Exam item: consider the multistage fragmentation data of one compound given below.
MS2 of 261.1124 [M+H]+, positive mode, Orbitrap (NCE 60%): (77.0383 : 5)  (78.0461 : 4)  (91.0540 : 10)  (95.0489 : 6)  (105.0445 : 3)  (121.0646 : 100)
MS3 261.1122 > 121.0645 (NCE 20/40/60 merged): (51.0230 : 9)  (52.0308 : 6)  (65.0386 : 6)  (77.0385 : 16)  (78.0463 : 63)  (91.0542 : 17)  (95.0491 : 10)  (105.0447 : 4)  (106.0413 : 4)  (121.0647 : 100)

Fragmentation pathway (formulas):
C15H17O4+ -(C7H8O3)-> C8H9O+
Question: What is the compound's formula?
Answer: C15H16O4
Question: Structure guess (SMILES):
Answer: COc1ccc(CCc2cc(OC)cc(=O)o2)cc1
Question: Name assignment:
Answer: 7,8-Dihydroyangonin
